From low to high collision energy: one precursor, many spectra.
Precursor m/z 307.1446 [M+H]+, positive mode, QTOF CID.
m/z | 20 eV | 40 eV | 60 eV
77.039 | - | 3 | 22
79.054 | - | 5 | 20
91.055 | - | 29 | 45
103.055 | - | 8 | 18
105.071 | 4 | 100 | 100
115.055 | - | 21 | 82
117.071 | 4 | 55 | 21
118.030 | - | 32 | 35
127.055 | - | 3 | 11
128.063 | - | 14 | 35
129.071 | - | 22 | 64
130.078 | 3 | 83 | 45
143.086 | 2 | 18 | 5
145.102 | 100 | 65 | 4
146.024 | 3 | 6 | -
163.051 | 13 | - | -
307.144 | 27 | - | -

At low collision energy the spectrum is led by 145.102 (C11H13+); at high energy, 105.071 (C8H9+) takes over.
fragments	163.051 C8H7N2O2+; 145.102 C11H13+; 143.086 C11H11+; 130.078 C10H10+; 129.071 C10H9+; 128.063 C10H8+; 127.055 C10H7+; 118.030 C7H4NO+
formula	C19H18N2O2
name	N-[(1r,3r)-3-(2-methylphenyl)cyclobutyl]furo[3,2-c]pyridine-4-carboxamide
smiles	Cc1ccccc1C1CC(NC(=O)c2nccc3occc23)C1
